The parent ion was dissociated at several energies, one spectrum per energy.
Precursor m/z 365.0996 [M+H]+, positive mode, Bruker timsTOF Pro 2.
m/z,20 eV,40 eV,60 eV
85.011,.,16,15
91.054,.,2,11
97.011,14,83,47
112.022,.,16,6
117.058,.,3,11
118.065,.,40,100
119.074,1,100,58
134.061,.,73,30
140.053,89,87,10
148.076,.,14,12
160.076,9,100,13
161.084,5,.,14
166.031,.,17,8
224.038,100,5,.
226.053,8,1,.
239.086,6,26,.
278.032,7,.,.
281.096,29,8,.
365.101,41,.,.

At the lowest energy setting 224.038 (C10H10NO3S+) is the base peak; at the highest, 118.065 (C8H8N+) is.
Formula: C17H20N2O3S2
Smiles: CCN(Cc1cccs1)S(=O)(=O)c1ccc2c(c1)CCN2C(C)=O
